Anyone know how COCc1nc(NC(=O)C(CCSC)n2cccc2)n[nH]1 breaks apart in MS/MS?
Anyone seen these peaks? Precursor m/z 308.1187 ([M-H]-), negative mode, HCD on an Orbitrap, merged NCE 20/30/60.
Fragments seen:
# major (30-100%)
308.118	260.115
# moderate (5-30%)
163.062	153.041	149.071	127.062	83.036	66.034	46.996
# minor (0-5%)
137.046	118.040	117.046	113.046	97.051	41.998
